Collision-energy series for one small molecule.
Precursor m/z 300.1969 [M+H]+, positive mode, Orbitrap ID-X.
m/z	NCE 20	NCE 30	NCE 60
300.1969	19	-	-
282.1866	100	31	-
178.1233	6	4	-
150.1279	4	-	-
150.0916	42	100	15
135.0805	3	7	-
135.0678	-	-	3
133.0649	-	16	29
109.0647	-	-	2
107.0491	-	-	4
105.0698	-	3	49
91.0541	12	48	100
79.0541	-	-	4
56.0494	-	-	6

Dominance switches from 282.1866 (C19H24NO+) to 91.0541 (C7H7+) across the collision energy range.
1. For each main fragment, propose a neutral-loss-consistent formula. 282.1866 C19H24NO+, 150.0916 C9H12NO+, 133.0649 C9H9O+, 105.0698 C8H9+, 91.0541 C7H7+
2. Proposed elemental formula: C19H25NO2
3. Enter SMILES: CC(CCc1ccccc1)NC(C)C(O)c1ccc(O)cc1
4. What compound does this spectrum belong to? Lopac-N-153
